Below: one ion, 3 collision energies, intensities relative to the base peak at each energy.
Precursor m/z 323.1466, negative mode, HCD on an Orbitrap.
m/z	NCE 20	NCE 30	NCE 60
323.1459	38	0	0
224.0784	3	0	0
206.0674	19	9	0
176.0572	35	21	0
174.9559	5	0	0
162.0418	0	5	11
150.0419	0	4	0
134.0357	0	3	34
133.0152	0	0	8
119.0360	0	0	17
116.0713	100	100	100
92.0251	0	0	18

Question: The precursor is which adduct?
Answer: [M-H]-
Question: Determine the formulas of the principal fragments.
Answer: 206.0674 C8H8N5O2-, 176.0572 C7H6N5O-, 162.0418 C6H4N5O-, 134.0357 C6H4N3O-, 119.0360 C5H3N4-, 116.0713 C5H10NO2-
Question: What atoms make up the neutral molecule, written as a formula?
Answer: C13H20N6O4
Question: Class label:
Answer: Amino acids, peptides, and analogues
Question: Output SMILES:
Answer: CC(C)C(N)C(=O)OCCOCn1cnc2c(=O)nc(N)[nH]c21
Question: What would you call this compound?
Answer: Valacyclovir
